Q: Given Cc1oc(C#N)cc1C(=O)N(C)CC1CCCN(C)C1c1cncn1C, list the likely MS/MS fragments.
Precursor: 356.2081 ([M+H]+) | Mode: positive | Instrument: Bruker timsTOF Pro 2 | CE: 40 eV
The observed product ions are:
#1 Mz:83.061; abundance:250; annotation:C4H7N2+
#2 Mz:94.066; abundance:117; annotation:C6H8N+
#3 Mz:95.062; abundance:514; annotation:C5H7N2+
#4 Mz:110.097; abundance:905; annotation:C7H12N+
#5 Mz:134.024; abundance:999; annotation:C7H4NO2+
#6 Mz:135.093; abundance:388; annotation:C8H11N2+
#7 Mz:161.108; abundance:302; annotation:C10H13N2+
#8 Mz:192.150; abundance:190; annotation:C11H18N3+
Collision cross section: 189.3
